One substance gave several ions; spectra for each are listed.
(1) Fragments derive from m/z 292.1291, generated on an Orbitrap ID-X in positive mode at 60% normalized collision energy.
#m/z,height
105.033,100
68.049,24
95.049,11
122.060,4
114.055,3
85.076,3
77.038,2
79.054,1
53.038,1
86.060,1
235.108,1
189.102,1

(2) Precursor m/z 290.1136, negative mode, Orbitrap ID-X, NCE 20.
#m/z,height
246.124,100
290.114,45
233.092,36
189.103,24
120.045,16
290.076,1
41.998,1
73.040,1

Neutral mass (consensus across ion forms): 291.1218 from 292.1291 as [M+H]+, 291.1209 from 290.1136 as [M-H]-
formula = C14H17N3O4
fragments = from the [M-H]- precursor, 246.124 C13H16N3O2-; 233.092 C12H13N2O3-; 189.103 C11H13N2O-; 120.045 C7H6NO-
smiles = c1cccc(C(=O)NC2CC(C(=O)O)N(C(=O)CN)C2)c1
name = Danegaptide
